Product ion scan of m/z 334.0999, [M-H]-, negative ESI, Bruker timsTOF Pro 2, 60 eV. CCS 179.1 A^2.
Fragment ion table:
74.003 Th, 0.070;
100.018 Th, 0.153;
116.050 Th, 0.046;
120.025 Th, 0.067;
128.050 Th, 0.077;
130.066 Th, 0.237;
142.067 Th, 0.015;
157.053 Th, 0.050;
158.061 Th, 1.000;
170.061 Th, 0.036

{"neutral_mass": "335.1070", "precursor_ion": "C19H13FN3O2-", "fragments": "170.061 C11H8NO-; 158.061 C10H8NO-; 157.053 C10H7NO-; 130.066 C9H8N-; 128.050 C9H6N-; 120.025 C7H3FN-; 116.050 C8H6N-; 100.018 C7H2N-", "formula": "C19H14FN3O2", "groups": "amide, lactam, nitrile, benzene ring, pyrrolidine, aryl fluoride", "smiles": "C1CC2(CN1C(=O)c1ccc(F)c(C#N)c1)C(=O)Nc1ccccc12"}
